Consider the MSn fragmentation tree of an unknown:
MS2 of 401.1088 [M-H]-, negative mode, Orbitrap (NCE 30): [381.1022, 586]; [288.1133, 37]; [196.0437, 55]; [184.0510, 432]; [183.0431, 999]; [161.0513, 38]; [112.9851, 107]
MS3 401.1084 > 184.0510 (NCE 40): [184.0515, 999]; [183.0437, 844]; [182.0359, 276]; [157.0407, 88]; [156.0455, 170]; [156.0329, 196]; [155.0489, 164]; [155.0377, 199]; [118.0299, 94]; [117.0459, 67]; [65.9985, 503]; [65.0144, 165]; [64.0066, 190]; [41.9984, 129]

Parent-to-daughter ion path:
C19H18FN4O3S- -(C9H12FNO2S)-> C10H6N3O-
formula: C19H19FN4O3S
smiles: CNS(=O)(=O)c1cccc(C(C)NC(=O)c2cn[nH]c2-c2ccccc2F)c1
